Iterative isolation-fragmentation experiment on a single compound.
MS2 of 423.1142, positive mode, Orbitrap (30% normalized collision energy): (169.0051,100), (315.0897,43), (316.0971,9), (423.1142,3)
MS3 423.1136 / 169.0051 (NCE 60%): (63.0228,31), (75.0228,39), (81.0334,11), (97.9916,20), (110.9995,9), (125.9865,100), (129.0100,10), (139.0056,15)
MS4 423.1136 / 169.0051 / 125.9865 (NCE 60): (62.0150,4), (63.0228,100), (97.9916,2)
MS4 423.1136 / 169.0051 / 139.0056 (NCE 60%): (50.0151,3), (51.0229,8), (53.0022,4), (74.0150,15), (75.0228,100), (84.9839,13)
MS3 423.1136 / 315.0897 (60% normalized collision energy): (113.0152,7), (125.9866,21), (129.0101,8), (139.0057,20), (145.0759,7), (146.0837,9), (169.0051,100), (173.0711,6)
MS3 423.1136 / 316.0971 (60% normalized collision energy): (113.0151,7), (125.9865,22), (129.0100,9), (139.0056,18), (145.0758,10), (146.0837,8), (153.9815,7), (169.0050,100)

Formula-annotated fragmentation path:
C20H24ClN2O4S+, minus C12H18N2O2S gives C8H6ClO2+, minus C2H3O gives C6H3ClO+
C20H24ClN2O4S+, minus C3H8O2S gives C17H16ClN2O2+
Q: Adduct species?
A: [M+H]+
Q: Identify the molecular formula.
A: C20H23ClN2O4S
Q: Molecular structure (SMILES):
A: c1c(Cl)ccc(OC)c1C(=O)Nc1ccc2c(c1)CCCN2S(=O)(=O)CCC
